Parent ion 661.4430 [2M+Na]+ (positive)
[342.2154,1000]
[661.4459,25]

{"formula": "C18H29N3O2", "fragments": "342.2154 C18H29N3NaO2+", "instrument": "Bruker timsTOF Pro 2", "collision_energy": "20 eV", "ccs": "268.1"}
